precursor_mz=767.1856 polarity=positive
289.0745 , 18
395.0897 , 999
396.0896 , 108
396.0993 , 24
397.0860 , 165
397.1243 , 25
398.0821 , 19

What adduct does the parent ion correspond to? [2M+Na]+. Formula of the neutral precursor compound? C18H17ClN4O3. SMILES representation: COC1CC(c2nnc(C)o2)N(C(=O)c2ccc3ccc(Cl)cc3n2)C1. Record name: 7-chloro-2-[(2R,4R)-4-methoxy-2-(5-methyl-1,3,4-oxadiazol-2-yl)pyrrolidine-1-carbonyl]quinoline. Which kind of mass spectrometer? Bruker timsTOF Pro 2. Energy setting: 60 eV. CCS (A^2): 251.5.
